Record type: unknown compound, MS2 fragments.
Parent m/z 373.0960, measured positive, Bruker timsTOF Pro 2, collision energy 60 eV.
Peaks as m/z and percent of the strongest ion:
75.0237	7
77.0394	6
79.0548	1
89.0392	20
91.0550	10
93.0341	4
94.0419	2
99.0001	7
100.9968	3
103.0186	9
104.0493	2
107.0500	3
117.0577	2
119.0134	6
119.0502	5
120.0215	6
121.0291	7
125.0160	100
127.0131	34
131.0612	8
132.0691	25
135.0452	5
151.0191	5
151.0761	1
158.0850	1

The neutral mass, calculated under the [M+H]+ assumption, is 373.0960 - 1.0073 = 372.0887 Da.
Searched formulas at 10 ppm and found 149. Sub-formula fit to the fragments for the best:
C15H18FN2O6P +0.2 ppm, 100%
C17H16N4O4S -1.4 ppm, 100%
C14H14F2N4O6 +1.6 ppm, 100%
C17H13F5N2O2 -2.7 ppm, 100%
C19H17ClN2O4 +2.8 ppm, 100%
The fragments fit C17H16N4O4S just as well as C19H17ClN2O4, but the true formula is C19H17ClN2O4 (+2.8 ppm, RDBE 12).
Consistent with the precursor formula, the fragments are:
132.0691 C8H8N2+, loss of C11H10ClO4
131.0612 C8H7N2+, loss of C11H11ClO4
125.0160 C7H6Cl+, loss of C12H12N2O4; chlorobenzyl
121.0291 C7H5O2+, loss of C12H13ClN2O2
103.0186 C7H3O+, loss of C12H15ClN2O3
91.0550 C7H7+, loss of C12H11ClN2O4; benzyl/tropylium
89.0392 C7H5+, loss of C12H13ClN2O4
What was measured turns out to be COC(=O)c1ccc(OC(C)c2nc(Cc3ccc(Cl)cc3)no2)cc1, i.e. C19H17ClN2O4.
